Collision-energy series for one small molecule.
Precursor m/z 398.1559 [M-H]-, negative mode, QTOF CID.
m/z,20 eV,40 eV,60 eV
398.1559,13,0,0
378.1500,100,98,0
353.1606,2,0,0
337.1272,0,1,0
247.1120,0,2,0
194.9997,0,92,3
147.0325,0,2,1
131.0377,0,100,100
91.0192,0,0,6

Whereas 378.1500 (C18H24N3O4S-) is the most intense fragment under gentle conditions, 131.0377 (C8H5NO-) prevails under harsh ones.
FORMULA	C18H26FN3O4S
SMILES	CC(=O)Nc1cc(S(=O)(=O)N2CCCCC2C2CC(N)CCO2)ccc1F
